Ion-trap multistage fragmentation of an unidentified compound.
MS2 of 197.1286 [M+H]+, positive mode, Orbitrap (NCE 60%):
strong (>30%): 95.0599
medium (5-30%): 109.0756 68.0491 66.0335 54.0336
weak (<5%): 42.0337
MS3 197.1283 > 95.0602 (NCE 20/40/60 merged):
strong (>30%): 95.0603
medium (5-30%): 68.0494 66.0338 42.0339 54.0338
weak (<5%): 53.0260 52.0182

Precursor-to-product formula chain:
C10H17N2O2+ -(C5H10O2)-> C5H7N2+
{"formula": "C10H16N2O2", "smiles": "CC(C)(C)Cc1cn[nH]c1CC(=O)O"}
